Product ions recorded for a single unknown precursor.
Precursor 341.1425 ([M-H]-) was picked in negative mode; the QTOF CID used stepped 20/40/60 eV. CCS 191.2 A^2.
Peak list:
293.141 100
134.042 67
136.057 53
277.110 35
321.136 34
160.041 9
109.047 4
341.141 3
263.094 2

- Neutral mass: 342.1492
- Which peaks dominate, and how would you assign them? 293.141 C17H17N4O-; 136.057 C8H7FN-; 134.042 C8H5FN-
- Neutral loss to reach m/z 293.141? CHFO
- Write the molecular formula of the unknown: C18H19FN4O2
- What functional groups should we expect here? amide, benzene ring, pyrimidine, aryl fluoride
- Structure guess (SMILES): C(=O)(C(=O)Nc1cnc(C(C)(C)C)nc1)N1CCc2cccc(F)c21
